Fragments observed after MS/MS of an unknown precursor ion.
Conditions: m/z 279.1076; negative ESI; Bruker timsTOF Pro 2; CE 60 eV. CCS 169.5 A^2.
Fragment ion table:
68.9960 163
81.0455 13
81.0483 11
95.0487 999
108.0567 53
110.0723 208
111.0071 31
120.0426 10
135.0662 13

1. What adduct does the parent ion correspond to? [M-H]-
2. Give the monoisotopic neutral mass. 280.1147
3. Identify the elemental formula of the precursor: C10H14F3N4O2-
4. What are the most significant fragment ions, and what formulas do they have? 111.0071 C3H2F3O-; 110.0723 C5H8N3-; 108.0567 C5H6N3-; 68.9960 CF3-
5. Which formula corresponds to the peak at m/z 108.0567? C5H6N3-
6. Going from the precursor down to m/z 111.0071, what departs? C7H12N4O
7. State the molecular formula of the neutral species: C10H15F3N4O2
8. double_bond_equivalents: 4
9. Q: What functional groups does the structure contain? alcohol, urea, pyrazole, trifluoromethyl
10. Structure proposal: Cc1cc(NC(=O)NCCC(O)C(F)(F)F)n(C)n1
